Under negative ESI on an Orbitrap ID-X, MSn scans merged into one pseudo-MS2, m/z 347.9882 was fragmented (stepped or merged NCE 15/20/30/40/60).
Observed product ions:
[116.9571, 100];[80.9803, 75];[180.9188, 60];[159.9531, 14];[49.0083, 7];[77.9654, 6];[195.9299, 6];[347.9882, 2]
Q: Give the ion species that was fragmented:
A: [M-H]-
Q: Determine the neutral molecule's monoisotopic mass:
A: 348.9958
Q: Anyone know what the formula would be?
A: C11H12ClN3O4S2
Q: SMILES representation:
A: Cc1c(C(NS(=O)(=O)c2ccc(Cl)s2)C(=O)O)cnn1C
Q: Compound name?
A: 2-(5-chlorothiophene-2-sulfonamido)-2-(1,5-dimethyl-1H-pyrazol-4-yl)acetic acid
